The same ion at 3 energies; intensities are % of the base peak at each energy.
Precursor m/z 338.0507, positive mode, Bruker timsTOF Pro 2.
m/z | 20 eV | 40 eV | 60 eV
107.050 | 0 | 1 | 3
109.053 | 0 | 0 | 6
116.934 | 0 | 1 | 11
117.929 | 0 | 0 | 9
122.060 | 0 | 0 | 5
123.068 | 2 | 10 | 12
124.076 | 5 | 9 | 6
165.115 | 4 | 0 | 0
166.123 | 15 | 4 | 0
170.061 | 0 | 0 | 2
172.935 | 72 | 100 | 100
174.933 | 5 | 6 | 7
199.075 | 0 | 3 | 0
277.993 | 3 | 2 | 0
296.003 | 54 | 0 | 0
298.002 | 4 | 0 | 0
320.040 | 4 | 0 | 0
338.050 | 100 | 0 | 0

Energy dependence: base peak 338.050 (C14H17BrN3O2+) at low CE -> 172.935 (C4H2BrN2O+) at high CE.
Adduct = [M+H]+
Fragments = 296.003 C11H11BrN3O2+; 172.935 C4H2BrN2O+; 166.123 C10H16NO+; 123.068 C7H9NO+
Formula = C14H16BrN3O2
Smiles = Cc1cc(OC(C)C)ccc1NC(=O)c1[nH]ncc1Br
Name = 4-bromo-N-[2-methyl-4-(propan-2-yloxy)phenyl]-1H-pyrazole-5-carboxamide
